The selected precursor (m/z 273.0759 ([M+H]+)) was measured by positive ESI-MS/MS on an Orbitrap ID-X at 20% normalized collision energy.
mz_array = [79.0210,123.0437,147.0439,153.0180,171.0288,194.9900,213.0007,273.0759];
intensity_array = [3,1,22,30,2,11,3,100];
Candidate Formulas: C15H12O5 (+0.6 ppm), C16H16S2 (-2.6 ppm), C7H16N2O7S (+2.9 ppm); 18 CHNOPSFCl formulas within 5 ppm
Formula: C15H12O5
Fragments: 153.0180 C7H5O4+, 147.0439 C9H7O2+
Diagnostic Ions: 147.0439 = coumaroyl acylium
Class: Linear 1,3-diarylpropanoids
Groups: ketone, phenol, benzene ring
Smiles: O=C(C=Cc1ccc(O)cc1)c1c(O)cc(O)cc1O
Name: naringenin chalcone
